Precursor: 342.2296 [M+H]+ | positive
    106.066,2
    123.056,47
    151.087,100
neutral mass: 341.2216
candidate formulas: C19H27N5O (+2.2 ppm), C16H31N5OS (-7.6 ppm), C13H32ClN5O3 (+8.7 ppm); 17 CHNOPSFCl formulas within 10 ppm
formula: C19H27N5O
fragments: 151.087 C8H11N2O+, 123.056 C6H7N2O+
rdbe: 9
smiles: CCn1nc(C)c(C(=O)N2CCN(C(C)c3cccnc3)CC2)c1C
name: 1-(1-ethyl-3,5-dimethyl-1H-pyrazole-4-carbonyl)-4-[1-(pyridin-3-yl)ethyl]piperazine
instrument: Bruker timsTOF Pro 2
collision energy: 40 eV
ccs: 187.4
